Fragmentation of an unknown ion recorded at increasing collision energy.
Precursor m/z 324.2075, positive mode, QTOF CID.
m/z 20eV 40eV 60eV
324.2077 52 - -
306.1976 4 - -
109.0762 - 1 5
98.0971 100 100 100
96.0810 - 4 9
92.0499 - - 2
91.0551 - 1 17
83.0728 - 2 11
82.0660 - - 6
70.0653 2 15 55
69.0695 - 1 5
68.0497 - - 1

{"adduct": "[M+H]+", "fragments": "98.0971 C6H12N+, 91.0551 C7H7+, 83.0728 C5H9N+, 70.0653 C4H8N+", "formula": "C20H25N3O", "smiles": "c1cccc(NC(=O)Cc2ccccc2)c1NC1CCN(C)CC1"}
